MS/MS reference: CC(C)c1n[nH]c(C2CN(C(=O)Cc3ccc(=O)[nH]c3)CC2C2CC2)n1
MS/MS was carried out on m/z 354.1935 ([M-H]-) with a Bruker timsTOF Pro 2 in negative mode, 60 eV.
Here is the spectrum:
mz:219.1613 ab:1.00 <C12H19N4->, mz:176.1193 ab:0.26 <C10H14N3->, mz:176.1151 ab:0.46, mz:161.0973 ab:0.39, mz:160.0846 ab:0.17, mz:149.0939 ab:0.19, mz:131.0579 ab:0.02
Collision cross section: 200.1
